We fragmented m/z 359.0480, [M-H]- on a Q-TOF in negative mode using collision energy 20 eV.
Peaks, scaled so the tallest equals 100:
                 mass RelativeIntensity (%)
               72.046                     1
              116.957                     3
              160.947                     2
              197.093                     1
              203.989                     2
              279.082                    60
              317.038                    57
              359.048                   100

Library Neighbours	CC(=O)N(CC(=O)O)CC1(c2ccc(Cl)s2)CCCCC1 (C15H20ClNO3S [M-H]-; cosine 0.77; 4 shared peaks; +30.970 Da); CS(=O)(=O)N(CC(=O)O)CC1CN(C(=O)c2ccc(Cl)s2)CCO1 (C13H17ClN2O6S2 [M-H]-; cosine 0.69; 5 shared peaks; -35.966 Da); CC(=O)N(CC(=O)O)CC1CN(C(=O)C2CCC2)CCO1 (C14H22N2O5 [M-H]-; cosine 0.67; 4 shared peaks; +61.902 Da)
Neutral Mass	360.0547
Formula	C14H17ClN2O5S
Fragments	317.038 C12H14ClN2O4S-; 279.082 C13H15N2O3S-
Neutral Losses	C2H2O (ketene) to 317.038
Smiles	CC(=O)N(CC(=O)O)CC1CN(C(=O)c2ccc(Cl)s2)CCO1
